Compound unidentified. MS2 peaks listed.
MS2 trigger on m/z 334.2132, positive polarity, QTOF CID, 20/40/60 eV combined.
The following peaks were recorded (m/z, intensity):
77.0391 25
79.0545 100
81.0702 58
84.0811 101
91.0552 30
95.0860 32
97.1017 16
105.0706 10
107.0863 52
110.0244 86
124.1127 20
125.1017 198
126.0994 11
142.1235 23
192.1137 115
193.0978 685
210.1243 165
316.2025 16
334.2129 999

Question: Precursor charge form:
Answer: [M+H]+
Question: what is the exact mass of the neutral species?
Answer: 333.2052
Question: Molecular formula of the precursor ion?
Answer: C18H28N3O3+
Question: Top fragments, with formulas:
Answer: 210.1243 C10H16N3O2+; 193.0978 C10H13N2O2+; 192.1137 C10H14N3O+; 107.0863 C8H11+; 95.0860 C7H11+; 84.0811 C5H10N+; 81.0702 C6H9+; 79.0545 C6H7+
Question: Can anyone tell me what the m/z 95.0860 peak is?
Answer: C7H11+
Question: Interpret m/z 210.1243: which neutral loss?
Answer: C8H12O
Question: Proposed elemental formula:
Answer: C18H27N3O3
Question: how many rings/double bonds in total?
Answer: 7
Question: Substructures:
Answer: amide; pyrimidine
Question: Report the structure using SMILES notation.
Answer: Cc1nc(C(C)(C)C)[nH]c(=O)c1C(=O)NC1CCCC2OCCC12
